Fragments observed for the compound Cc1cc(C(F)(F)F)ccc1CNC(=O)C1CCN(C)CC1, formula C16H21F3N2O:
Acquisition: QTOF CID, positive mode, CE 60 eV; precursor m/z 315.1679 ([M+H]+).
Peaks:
70.0653 33
79.0544 6
82.0650 15
92.0495 9
93.0574 58
96.0810 22
98.0604 21
98.0968 67
104.0624 9
106.0653 16
107.0730 17
108.0812 72
109.0454 8
123.0604 12
126.0916 47
127.0359 15
133.0453 76
151.0360 6
153.0515 24
173.0578 100
CCS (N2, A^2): 177.2
